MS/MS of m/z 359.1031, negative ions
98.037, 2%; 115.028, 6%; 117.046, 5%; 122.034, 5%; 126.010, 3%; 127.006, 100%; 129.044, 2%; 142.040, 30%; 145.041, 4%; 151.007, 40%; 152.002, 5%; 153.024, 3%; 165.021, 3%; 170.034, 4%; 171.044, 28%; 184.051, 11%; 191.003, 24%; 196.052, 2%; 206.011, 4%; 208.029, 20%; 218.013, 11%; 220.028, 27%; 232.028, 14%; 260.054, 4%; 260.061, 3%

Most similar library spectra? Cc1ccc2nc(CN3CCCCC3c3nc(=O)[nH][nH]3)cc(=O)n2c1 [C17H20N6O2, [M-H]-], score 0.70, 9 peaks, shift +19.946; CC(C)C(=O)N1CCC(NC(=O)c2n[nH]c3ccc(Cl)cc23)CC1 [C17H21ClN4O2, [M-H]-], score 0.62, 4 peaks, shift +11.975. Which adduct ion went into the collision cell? [M-H]-. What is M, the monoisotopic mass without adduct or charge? 360.1102. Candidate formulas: C16H17ClN6O2 (+0.6 ppm), C14H27ClFO3PS (+3.5 ppm), C16H19F3N2O2S (-4.3 ppm), C8H17F5N4O6 (+9.9 ppm); 110 CHNOPSFCl formulas within 10 ppm. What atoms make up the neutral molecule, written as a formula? C16H17ClN6O2. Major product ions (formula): 220.028 C10H7ClN3O-; 151.007 C7H4ClN2-; 142.040 C8H4N3-. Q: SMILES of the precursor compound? c1cc(Cl)cn2c(=O)cc(CN3CCCCC3c3nc(=O)[nH][nH]3)nc12. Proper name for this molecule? 5-[1-({7-chloro-4-oxo-4H-pyrido[1,2-a]pyrimidin-2-yl}methyl)piperidin-2-yl]-2,3-dihydro-1H-1,2,4-triazol-3-one. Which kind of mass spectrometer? Bruker timsTOF Pro 2. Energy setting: 60 eV. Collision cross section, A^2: 188.1.
